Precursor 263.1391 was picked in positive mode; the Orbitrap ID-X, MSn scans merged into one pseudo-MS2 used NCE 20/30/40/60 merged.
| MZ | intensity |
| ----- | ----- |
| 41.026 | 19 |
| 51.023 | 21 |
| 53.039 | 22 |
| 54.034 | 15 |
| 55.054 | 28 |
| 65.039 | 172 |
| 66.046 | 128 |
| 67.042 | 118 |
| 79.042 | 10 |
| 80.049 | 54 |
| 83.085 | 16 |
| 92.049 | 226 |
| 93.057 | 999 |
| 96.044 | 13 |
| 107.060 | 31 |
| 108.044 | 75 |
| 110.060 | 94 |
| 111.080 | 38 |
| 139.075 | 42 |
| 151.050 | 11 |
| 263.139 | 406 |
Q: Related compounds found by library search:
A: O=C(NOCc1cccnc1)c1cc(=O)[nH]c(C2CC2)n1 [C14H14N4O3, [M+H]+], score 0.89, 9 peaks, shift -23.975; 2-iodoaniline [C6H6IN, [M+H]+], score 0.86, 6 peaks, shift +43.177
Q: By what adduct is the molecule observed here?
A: [M+H]+
Q: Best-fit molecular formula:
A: C14H18N2O3
Q: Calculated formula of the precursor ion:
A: C14H19N2O3+
Q: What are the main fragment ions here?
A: 93.057 C6H7N+, 92.049 C6H6N+, 67.042 C4H5N+, 66.046 C5H6+, 65.039 C5H5+
Q: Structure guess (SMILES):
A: c1ccc(CONC(=O)C23CCCC2OCC3)cn1
